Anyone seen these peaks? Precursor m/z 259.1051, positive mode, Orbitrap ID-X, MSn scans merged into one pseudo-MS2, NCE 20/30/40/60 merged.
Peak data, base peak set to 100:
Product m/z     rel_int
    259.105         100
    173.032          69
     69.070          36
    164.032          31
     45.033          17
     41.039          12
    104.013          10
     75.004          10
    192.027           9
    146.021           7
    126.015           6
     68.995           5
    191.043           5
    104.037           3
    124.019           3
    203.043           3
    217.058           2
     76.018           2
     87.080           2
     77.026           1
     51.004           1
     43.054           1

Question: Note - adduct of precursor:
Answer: [M+H]+
Question: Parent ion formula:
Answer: C12H14F3N2O+
Question: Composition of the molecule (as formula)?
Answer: C12H13F3N2O
Question: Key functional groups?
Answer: pyridine, trifluoromethyl
Question: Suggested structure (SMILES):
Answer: CC(C)C1COC(c2ccc(C(F)(F)F)cn2)=N1
